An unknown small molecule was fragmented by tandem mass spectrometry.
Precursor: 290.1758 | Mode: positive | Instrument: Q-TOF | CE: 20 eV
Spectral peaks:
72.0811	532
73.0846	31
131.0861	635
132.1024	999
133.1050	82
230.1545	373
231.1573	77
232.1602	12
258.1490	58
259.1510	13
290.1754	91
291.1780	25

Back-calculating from [M+H]+, 290.1758 - 1.0073 yields a neutral mass of 289.1685 Da.
10 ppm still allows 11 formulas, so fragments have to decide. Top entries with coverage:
C14H24FNO4 -1.4 ppm, 69%
C17H23NO3 +2.5 ppm, 92%
C10H20FN7O2 +7.9 ppm, 72%
Fragments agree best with C17H23NO3, which has 7 rings plus double bonds and a +2.5 ppm error.
Main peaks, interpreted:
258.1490 C16H20NO2+, loss of methanol (CH4O)
230.1545 C15H20NO+, loss of C2H4O2
132.1024 C6H14NO2+, loss of C11H10O
131.0861 C10H11+, loss of C7H13NO3
72.0811 C4H10N+, loss of C13H14O3; valine immonium
Fragment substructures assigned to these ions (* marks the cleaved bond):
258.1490 *C(=O)C(NC(=O)Cc1ccc2c(c1)CCC2)C(C)C
230.1545 *C(NC(=O)Cc1ccc2c(c1)CCC2)C(C)C
132.1024 *NC(C(=O)OC)C(C)C
131.0861 *Cc1ccc2c(c1)CCC2
Record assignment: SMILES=COC(=O)C(NC(=O)Cc1ccc2c(c1)CCC2)C(C)C; formula=C17H23NO3
